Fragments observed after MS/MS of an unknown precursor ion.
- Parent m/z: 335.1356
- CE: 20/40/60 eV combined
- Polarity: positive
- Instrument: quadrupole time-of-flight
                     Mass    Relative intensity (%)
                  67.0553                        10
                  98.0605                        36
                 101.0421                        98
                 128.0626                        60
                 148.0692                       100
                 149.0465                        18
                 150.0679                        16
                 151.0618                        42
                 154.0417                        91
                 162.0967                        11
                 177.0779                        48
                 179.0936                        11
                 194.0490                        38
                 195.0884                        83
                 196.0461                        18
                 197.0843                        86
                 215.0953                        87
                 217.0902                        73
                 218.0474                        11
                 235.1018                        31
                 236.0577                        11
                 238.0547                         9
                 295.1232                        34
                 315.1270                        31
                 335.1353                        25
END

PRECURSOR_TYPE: [M+H]+. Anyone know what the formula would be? C13H20F2N4O2S. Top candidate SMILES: c1c(NC(=O)NCCOC2CCSCC2)c(C(F)F)nn1C.
